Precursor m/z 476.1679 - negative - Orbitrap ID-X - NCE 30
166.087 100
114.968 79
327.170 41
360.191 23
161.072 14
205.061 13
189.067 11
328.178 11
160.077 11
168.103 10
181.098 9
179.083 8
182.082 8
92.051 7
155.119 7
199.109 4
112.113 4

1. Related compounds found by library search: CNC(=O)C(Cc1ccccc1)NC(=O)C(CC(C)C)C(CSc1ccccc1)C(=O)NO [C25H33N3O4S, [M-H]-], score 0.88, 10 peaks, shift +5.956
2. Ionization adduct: [M-H]-
3. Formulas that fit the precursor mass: C17H31Cl2F6N3O (+0.7 ppm), C23H31N3O4S2 (-0.9 ppm), C15H33ClFN7O3S2 (-1.5 ppm), C22H30ClF2NO6 (+4.6 ppm); 128 CHNOPSFCl formulas within 5 ppm
4. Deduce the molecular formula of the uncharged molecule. C23H31N3O4S2
5. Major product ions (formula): 360.191 C19H26N3O4-, 327.170 C19H23N2O3-, 166.087 C9H12NO2-, 161.072 C9H9N2O-, 114.968 C4H3S2-
6. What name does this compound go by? batimastat
7. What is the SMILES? C(C(C)C)C(C(=O)NC(Cc1ccccc1)C(=O)NC)C(CSc1cccs1)C(=O)NO
